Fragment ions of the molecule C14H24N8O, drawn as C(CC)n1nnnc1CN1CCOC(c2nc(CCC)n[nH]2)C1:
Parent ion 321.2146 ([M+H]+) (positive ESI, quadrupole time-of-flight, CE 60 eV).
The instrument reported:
138.103[100.0]  109.064[42.9]  98.061[24.3]  96.056[7.4]  84.045[6.6]
112.088[5.8]  181.145[5.2]  133.064[4.8]
CCS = 176.8
